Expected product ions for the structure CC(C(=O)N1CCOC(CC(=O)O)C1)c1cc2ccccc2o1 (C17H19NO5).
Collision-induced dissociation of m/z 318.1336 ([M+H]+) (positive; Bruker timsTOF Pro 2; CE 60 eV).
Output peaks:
TALL (30-100%)	145.066 [C10H9O+],117.071 [C9H9+],115.055 [C9H7+],91.055 [C7H7+]
MEDIUM (5-30%)	127.055 [C10H7+],88.040 [C3H6NO2+],86.061 [C4H8NO+]
SHORT (0-5%)	144.059 [C10H8O+],107.013 [C6H3O2+],85.029 [C4H5O2+],79.018 [C5H3O+]
CCS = 174.7
